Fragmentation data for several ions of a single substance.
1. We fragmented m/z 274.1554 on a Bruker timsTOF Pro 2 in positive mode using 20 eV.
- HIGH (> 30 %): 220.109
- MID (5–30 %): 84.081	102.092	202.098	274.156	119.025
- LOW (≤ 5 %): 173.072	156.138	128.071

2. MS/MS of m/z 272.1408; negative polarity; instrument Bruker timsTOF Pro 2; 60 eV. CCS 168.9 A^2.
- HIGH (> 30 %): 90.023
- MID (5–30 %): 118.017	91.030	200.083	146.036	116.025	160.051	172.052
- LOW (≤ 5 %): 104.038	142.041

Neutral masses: 273.1481 from 274.1554 as [M+H]+; 273.1481 from 272.1408 as [M-H]-.
1. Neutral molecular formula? C15H19N3O2
2. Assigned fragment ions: from the [M+H]+ precursor, 220.109 C11H14N3O2+, 202.098 C11H12N3O+, 119.025 C6H3N2O+, 102.092 C5H12NO+, 84.081 C5H10N+
3. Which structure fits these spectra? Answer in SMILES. N#Cc1cc(C(=O)N2CCCC(OCC3CC3)C2)c[nH]1
